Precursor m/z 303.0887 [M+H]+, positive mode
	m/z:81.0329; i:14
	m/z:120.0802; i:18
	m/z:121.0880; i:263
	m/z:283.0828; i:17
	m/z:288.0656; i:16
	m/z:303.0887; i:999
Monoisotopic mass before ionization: 302.0813. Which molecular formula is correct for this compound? C12H13F3N4S. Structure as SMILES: FC(F)(F)c1nn(C)c(=S)n1-c1cccc(N(C)C)c1. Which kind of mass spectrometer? Orbitrap ID-X. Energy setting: NCE 20.
